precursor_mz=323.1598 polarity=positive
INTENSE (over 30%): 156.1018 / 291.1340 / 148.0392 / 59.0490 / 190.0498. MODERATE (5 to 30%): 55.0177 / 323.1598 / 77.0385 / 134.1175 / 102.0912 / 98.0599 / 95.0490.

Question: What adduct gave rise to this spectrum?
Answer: [M+H]+
Question: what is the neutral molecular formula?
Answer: C16H22N2O5
Question: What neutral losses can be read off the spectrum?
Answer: CH4O (methanol) to 291.1340
Question: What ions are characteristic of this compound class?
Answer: 77.0385 = phenyl
Question: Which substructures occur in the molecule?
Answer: amide; methoxy; benzene ring
Question: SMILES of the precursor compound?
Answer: COCCN(CCOC)C(=O)CCn1c(=O)oc2ccccc21
Question: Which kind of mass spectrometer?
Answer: Orbitrap ID-X, MSn scans merged into one pseudo-MS2
Question: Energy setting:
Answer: NCE 15/20/30/40/60 merged
